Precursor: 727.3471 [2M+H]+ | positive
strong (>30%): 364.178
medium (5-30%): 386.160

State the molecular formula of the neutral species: C20H21N5O2. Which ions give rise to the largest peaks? 364.178 C20H22N5O2+. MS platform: Bruker timsTOF Pro 2. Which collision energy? 20 eV. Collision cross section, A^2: 249.6.
